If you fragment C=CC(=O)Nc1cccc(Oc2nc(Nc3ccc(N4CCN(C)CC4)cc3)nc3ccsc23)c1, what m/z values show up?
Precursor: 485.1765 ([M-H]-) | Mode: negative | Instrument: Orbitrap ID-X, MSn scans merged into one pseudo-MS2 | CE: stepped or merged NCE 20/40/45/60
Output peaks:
>30%	108.0452 [C6H6NO-] 120.0452 [C7H6NO-] 162.0556 [C9H8NO2-]
5-30%	65.9983 66.0346 [C4H4N-] 485.1753 [C26H25N6O2S-]
<5%	40.0190 [C2H2N-] 41.0030
